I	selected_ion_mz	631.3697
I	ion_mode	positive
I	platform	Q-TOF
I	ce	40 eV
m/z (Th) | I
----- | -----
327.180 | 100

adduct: [2M+Na]+
formula: C16H24N4O2
